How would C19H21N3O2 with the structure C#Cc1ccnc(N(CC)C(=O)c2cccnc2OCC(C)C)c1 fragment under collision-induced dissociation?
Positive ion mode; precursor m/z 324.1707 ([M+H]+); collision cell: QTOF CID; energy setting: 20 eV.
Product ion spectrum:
324.1716/5 [C19H22N3O2+] 268.1085/9 [C15H14N3O2+] 205.1340/4 [C12H17N2O+] 178.0867/40 [C10H12NO2+] 147.0923/100 [C9H11N2+] 122.0243/64 [C6H4NO2+].
